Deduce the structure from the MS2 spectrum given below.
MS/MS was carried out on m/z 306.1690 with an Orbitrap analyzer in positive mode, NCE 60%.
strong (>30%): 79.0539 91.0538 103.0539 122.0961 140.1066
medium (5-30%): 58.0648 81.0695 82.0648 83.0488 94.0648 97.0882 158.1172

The [M+H]+ assignment implies a neutral mass of 306.1690 - 1.0073 = 305.1617 Da.
9 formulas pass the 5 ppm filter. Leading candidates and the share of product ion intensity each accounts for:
C11H24N5O3P +0.2 ppm, 90%
C10H20FN7O3 +1.8 ppm, 90%
C15H25F2NOS -2.5 ppm, 88%
C17H23NO4 -3.2 ppm, 100%
C15H22F3NO2 +4.8 ppm, 90%
Taking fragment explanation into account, C17H23NO4 ranks highest (-3.2 ppm; RDBE 7).
What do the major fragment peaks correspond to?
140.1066 C8H14NO+, loss of C9H10O3
122.0961 C8H12N+, loss of C9H12O4
103.0539 C8H7+, loss of C9H17NO4
94.0648 C6H8N+, loss of C11H16O4
91.0538 C7H7+, loss of C10H17NO4; benzyl/tropylium
82.0648 C5H8N+, loss of C12H16O4
81.0695 C6H9+, loss of C11H15NO4
79.0539 C6H7+, loss of C11H17NO4
58.0648 C3H8N+, loss of C14H16O4
Identify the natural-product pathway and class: Alkaloids; Ornithine alkaloids; Tropane alkaloids
Best-documented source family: Solanaceae
Answer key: anisodamine (C17H23NO4); SMILES C12CC(OC(=O)C(CO)c3ccccc3)CC(C(O)C1)N2C
